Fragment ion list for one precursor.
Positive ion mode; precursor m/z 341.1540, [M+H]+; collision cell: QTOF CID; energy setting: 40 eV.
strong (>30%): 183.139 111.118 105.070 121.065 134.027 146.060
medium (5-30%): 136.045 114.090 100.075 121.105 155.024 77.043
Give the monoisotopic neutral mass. 340.1457
What's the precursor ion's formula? C16H25N2O4S+
Which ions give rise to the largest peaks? 146.060 C9H8NO+, 136.045 C4H10NO2S+, 134.027 C4H8NO2S+, 121.065 C8H9O+, 105.070 C8H9+, 100.075 C5H10NO+, 77.043 C3H9S+
Propose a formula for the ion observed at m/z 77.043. C3H9S+
Fragment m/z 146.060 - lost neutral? C7H17NO3S
MolecularFormula: C16H24N2O4S
RDBE: 6
What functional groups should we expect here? urea, benzene ring
Resolved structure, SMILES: CC(C)OCc1cccc(CNC(=O)N2CCS(=O)(=O)CC2)c1
Compound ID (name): 1,1-dioxo-N-({3-[(propan-2-yloxy)methyl]phenyl}methyl)-1lambda6-thiomorpholine-4-carboxamide
